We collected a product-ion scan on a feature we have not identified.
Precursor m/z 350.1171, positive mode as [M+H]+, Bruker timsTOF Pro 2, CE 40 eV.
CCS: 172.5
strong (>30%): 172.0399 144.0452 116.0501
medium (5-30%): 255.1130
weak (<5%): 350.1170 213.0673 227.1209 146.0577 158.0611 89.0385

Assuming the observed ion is [M+H]+, M is 350.1171 - 1.0073 = 349.1098 Da.
83 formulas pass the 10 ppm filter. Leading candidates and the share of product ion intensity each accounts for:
C16H19N3O4S +0.6 ppm, 100%
C15H17FN5O2P -1.6 ppm, 100%
C15H21ClFNO5 +1.7 ppm, 100%
C11H14F3N7O3 -3.4 ppm, 100%
C13H17F2N3O6 +3.7 ppm, 100%
No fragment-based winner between C16H19N3O4S and C11H14F3N7O3; C16H19N3O4S is assigned (+0.6 ppm, RDBE 9).
So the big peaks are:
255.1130 C15H15N2O2+, loss of CH5NO2S
213.0673 C12H9N2O2+, loss of C4H11NO2S
172.0399 C10H6NO2+, loss of C6H14N2O2S
144.0452 C9H6NO+, loss of C7H14N2O3S
116.0501 C8H6N+, loss of C8H14N2O4S
Which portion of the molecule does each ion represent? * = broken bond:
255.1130 *C1CCCN(C(=O)c2cc(O)nc3ccccc23)C1
172.0399 *C(=O)c1cc(O)nc2ccccc12
144.0452 *c1cc(O)nc2ccccc12
Structure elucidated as CS(=O)(=O)NC1CCCN(C(=O)c2cc(O)nc3ccccc23)C1; its formula is C16H19N3O4S.
